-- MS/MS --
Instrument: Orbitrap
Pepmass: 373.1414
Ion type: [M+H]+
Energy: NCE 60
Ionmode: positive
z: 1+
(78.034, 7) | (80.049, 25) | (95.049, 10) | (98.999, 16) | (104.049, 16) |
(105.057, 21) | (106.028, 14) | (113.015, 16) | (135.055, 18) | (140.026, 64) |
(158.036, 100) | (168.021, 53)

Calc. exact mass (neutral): 372.1353
Which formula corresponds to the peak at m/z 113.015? C6H6Cl+
Product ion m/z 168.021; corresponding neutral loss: C11H15N3O
Neutral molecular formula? C19H21ClN4O2
List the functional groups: amide, aniline nitrogen, benzene ring, pyridine, piperidine, aryl chloride
2D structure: CNc1ccc(Cl)c(C(=O)NC2CCN(C(=O)c3ccncc3)CC2)c1
